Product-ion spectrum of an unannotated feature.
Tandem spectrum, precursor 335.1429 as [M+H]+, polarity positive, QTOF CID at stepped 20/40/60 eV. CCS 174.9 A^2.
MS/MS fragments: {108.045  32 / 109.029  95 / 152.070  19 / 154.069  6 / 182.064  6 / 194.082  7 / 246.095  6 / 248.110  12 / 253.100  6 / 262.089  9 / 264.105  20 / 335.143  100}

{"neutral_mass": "334.1351", "formula": "C17H22N2O3S", "rdbe": "8", "groups": "amide; morpholine; furan; thiazole", "smiles": "Cc1ccc(C(=O)N2CCOC(c3nc(C(C)(C)C)cs3)C2)o1", "name": "2-(4-tert-butyl-1,3-thiazol-2-yl)-4-(5-methylfuran-2-carbonyl)morpholine"}
